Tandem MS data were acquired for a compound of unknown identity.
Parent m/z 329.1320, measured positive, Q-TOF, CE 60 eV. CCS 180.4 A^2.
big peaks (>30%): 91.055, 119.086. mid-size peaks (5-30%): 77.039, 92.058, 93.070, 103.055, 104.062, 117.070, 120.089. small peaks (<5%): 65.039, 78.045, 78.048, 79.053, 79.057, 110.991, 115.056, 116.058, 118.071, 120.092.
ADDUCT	[M+H]+
NEUTRAL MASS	328.1245
PRECURSOR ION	C18H21N2O2S+
FRAGMENTS	119.086 C9H11+, 104.062 C8H8+, 91.055 C7H7+
DIAGNOSTIC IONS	91.055 = benzyl/tropylium; 77.039 = phenyl
FORMULA	C18H20N2O2S
RDBE	10
GROUPS	amide; benzene ring; thiophene
SMILES	Cc1ccc(CN(C(=O)c2ccc(C(N)=O)s2)C2CC2)cc1C
